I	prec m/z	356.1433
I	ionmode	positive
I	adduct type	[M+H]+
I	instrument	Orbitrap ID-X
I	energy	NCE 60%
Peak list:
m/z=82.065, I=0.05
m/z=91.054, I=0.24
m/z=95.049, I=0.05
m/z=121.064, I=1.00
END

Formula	C19H21N3O2S
Smiles	COc1cccc(CN2CCC(c3nnc(-c4ccsc4)o3)CC2)c1
